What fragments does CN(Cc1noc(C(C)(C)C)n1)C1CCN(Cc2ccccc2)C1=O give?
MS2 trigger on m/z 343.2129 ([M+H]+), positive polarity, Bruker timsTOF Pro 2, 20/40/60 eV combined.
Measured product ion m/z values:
over 30%: [217.1352 [C13H17N2O+]]
5 to 30%: [189.1397 [C12H17N2+], 91.0549 [C7H7+], 72.0818 [C4H10N+]]
Collision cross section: 185.4
